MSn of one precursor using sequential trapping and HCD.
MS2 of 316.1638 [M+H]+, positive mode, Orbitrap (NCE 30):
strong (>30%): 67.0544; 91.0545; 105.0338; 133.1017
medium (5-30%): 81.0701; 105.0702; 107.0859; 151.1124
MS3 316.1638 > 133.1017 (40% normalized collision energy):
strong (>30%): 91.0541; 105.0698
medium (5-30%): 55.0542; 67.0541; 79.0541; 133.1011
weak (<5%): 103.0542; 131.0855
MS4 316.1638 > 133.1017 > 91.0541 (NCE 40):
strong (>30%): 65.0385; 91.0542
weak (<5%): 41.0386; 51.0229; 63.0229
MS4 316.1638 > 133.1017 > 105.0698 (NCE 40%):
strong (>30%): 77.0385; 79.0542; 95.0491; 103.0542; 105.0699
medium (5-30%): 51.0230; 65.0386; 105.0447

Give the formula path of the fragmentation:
C15H21F3N3O+ -(C5H8F3N3O)-> C10H13+ -(C3H6)-> C7H7+
C15H21F3N3O+ -(C5H8F3N3O)-> C10H13+ -(C2H4)-> C8H9+
1. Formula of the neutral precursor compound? C15H20F3N3O
2. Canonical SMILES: O=C(NCc1ncc(C(F)(F)F)[nH]1)C1CC1C1CCCCC1
